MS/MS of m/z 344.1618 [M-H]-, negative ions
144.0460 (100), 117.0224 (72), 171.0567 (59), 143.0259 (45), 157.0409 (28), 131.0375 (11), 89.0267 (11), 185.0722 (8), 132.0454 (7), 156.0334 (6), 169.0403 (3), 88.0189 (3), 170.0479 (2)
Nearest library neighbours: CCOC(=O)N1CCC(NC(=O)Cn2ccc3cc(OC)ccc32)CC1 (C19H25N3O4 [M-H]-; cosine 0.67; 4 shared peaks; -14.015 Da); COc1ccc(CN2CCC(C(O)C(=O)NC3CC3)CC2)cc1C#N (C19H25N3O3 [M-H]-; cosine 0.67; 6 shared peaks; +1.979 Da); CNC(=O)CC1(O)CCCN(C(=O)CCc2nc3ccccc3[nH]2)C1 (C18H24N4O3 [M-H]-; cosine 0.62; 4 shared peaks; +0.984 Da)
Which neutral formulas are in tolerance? C18H23N3O4 (+0.6 ppm), C19H24FN3S (+4.6 ppm), C10H28ClN7O2S (-6.7 ppm), C18H23F4NO (-7.2 ppm); 48 CHNOPSFCl formulas within 10 ppm
Which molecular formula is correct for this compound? C18H23N3O4
Structural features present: carboxylic acid, methoxy, tertiary amine, nitrile, benzene ring, piperazine
Proposed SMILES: COc1ccc(CN2CCN(C3(C(=O)O)CCOC3)CC2)cc1C#N
Which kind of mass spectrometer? Bruker timsTOF Pro 2
Energy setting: 60 eV
CCS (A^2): 193.8
